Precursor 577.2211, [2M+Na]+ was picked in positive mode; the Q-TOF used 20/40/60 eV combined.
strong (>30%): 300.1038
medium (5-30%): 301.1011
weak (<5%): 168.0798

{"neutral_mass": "277.1148", "formula": "C12H20FNO3S", "groups": "amide; sulfone", "name": "2-(cyclopentanesulfonyl)-N-[(1r,3r)-3-(fluoromethyl)cyclobutyl]acetamide", "smiles": "C(=O)(CS(=O)(=O)C1CCCC1)NC1CC(CF)C1"}
